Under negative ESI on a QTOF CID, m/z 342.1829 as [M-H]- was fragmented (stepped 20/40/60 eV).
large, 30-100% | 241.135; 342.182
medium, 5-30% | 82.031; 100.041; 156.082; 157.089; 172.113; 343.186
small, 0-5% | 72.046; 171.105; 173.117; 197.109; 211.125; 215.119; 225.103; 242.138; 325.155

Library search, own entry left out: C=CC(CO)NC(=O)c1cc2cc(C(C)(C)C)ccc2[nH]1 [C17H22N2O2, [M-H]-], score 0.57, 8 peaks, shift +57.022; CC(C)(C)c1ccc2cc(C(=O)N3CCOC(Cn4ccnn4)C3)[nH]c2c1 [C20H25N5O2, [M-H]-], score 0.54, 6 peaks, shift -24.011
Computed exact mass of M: 343.1896
Possible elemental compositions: C19H25N3O3 (+1.7 ppm), C13H27F2N3O5 (-5.0 ppm), C14H31FNO5P (-6.4 ppm), C17H24F3N3O (+8.8 ppm); 38 CHNOPSFCl formulas within 10 ppm
Molecular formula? C19H25N3O3
Which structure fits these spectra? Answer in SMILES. CC(C)(C)c1ccc2[nH]c(C(=O)N3CCOCC3CC(N)=O)cc2c1
